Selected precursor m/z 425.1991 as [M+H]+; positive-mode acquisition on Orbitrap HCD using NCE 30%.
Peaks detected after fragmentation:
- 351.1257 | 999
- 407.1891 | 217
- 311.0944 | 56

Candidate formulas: C25H29ClN2O2 (+0.2 ppm), C21H30FN2O4P (-2.1 ppm), C22H30ClFN2O3 (-2.5 ppm), C23H33FO2S2 (+2.9 ppm); 68 CHNOPSFCl formulas within 5 ppm
Neutral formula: C25H29ClN2O2
Unsaturation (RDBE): 12
What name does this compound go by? Cav 2.2 blocker 1
Tentative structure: COc1ccccc1-n1nc(C2CC(C)(C)OC(C)(C)C2)cc1-c1ccc(Cl)cc1
